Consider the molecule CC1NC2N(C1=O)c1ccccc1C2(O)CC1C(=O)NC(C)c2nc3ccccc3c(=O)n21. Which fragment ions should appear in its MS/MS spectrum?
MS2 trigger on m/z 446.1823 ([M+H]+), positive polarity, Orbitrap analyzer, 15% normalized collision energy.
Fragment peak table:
199.087/0.79
230.093/0.66
400.178/0.02
410.161/0.03
428.172/1.00
